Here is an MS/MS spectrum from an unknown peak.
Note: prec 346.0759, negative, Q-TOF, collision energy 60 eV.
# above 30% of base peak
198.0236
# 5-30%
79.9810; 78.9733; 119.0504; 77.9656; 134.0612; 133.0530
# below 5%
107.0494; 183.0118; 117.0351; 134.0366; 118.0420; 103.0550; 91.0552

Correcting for [M-H]-, the parent compound comes out at 346.0759 + 1.0073 = 347.0832 Da.
Formula: C17H17NO5S, +1.2 ppm, RDBE 10 (one of 86 candidates at 10 ppm).
Fragment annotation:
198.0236 C8H8NO3S-, loss of C9H8O2
183.0118 C8H7O3S-, loss of C9H9NO2
134.0612 C8H8NO-, loss of C9H8O4S
119.0504 C8H7O-, loss of C9H9NO4S
117.0351 C8H5O-, loss of C9H11NO4S
107.0494 C7H7O-, loss of C10H9NO4S
79.9810 H2NO2S-, loss of C17H14O3
78.9733 HNO2S-, loss of C17H15O3
77.9656 NO2S-, loss of C17H16O3
Q: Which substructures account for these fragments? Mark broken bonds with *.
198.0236 *NS(=O)(=O)c1ccc2c(c1)CCO2
183.0118 *S(=O)(=O)c1ccc2c(c1)CCO2
119.0504 *c1ccc2c(c1)CCO2
117.0351 *c1ccc2c(c1)CCO2
Note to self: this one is O=S(=O)(NCCc1ccccc1C(=O)O)c1ccc2c(c1)CCO2, C17H17NO5S.
